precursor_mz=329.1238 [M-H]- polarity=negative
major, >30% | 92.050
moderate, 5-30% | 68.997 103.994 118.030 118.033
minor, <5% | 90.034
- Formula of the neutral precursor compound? C14H17F3N4O2
- Report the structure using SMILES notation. O=C(Cc1ccccn1)N1CCN(C(=O)NCC(F)(F)F)CC1
- Which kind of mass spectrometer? Bruker timsTOF Pro 2
- Which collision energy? 60 eV
- CCS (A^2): 176.9
